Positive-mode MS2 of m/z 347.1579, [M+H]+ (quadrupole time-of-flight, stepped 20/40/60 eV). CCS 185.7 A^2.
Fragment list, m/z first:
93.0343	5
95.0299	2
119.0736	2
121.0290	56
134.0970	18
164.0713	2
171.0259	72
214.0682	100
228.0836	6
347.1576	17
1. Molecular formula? C19H20F2N2O2
2. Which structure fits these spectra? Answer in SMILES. c1cc(OC(F)F)ccc1C(=O)N1CCN(C)CC1c1ccccc1
